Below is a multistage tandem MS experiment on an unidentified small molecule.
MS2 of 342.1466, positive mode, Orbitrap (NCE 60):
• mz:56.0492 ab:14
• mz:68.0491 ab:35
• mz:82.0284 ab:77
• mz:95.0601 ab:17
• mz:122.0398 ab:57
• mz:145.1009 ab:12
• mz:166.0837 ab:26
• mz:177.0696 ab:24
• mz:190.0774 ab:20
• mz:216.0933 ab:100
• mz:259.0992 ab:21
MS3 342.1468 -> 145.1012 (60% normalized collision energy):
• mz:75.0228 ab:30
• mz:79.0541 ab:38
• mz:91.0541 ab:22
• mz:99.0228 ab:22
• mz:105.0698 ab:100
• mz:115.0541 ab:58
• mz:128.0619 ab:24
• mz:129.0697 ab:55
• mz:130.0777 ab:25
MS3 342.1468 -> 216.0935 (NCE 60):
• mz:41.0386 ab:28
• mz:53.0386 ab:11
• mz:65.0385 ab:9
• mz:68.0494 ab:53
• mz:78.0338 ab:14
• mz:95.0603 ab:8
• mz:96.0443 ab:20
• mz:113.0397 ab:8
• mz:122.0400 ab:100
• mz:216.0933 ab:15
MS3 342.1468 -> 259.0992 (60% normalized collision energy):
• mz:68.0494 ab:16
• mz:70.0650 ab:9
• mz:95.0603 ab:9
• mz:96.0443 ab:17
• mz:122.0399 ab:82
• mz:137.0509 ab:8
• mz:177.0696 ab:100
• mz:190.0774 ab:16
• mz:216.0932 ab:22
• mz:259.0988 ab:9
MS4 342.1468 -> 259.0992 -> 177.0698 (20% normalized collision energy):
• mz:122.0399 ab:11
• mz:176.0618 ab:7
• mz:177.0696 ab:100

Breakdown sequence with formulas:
C16H17FN7O+ -(C4H6N4O)-> C12H11FN3+
C16H17FN7O+ -(C3H5N3)-> C13H12FN4O+ -(C4H4NO)-> C9H8FN3+
1. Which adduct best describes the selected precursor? [M+H]+
2. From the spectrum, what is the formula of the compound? C16H16FN7O
3. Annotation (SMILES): Cn1nncc1C(=O)NC1CCc2nnc(-c3ccc(F)cc3)n2C1
